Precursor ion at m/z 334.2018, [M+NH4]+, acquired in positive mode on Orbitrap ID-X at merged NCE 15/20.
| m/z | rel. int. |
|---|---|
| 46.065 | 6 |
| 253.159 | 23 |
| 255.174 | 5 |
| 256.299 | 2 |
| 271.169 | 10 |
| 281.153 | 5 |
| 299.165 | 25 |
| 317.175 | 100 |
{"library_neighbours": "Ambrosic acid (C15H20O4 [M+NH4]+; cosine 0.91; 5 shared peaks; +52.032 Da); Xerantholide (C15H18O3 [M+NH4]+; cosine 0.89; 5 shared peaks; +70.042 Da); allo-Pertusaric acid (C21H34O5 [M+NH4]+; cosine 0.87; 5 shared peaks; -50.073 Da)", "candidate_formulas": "C11H26ClFN4O3 (+0.7 ppm), C10H26FN4O4P (+1.3 ppm), C19H24O4 (+1.6 ppm), C12H21F5N4 (-2.1 ppm), C17H29FS2 (-4.7 ppm); 15 CHNOPSFCl formulas within 5 ppm", "formula": "C19H24O4", "fragments": "317.175 C19H25O4+, 299.165 C19H23O3+, 281.153 C19H21O2+, 271.169 C18H23O2+, 255.174 C18H23O+, 253.159 C18H21O+", "smiles": "C=CC1(C)C=C2C(=O)OC(=O)C3=C(CCCC3(C)C)C2(O)CC1"}
